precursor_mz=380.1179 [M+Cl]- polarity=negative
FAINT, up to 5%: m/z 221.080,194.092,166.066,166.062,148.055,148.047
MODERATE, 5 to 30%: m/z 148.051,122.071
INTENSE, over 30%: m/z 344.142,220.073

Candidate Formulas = C14H19N9S (+0.2 ppm), C18H20FN3O3 (-1.1 ppm), C19H24NO3P (-2.6 ppm), C26H19N (-9.4 ppm); 59 CHNOPSFCl formulas within 10 ppm
Formula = C18H20FN3O3
Fragments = 344.142 C18H19FN3O3-, 220.073 C10H10N3O3-, 122.071 C6H8N3-
Groups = ester; amide; benzene ring; pyrazole; aryl fluoride
Smiles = CCOC(=O)c1[nH]nc(NC(=O)C(C)c2cccc(F)c2)c1C1CC1
Name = ethyl 4-cyclopropyl-3-[2-(3-fluorophenyl)propanamido]-1H-pyrazole-5-carboxylate
Instrument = Bruker timsTOF Pro 2
Collision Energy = 20/40/60 eV combined
Ccs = 270.9
